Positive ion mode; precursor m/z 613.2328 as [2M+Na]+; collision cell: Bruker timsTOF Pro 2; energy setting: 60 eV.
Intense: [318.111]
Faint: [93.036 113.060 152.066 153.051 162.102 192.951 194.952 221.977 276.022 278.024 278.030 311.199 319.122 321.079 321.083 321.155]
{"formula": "C15H18FNO4", "groups": "carboxylic acid; amide; methoxy; benzene ring; aryl fluoride", "smiles": "COC1CC(C(=O)NCC(C(=O)O)c2ccc(F)cc2)C1"}
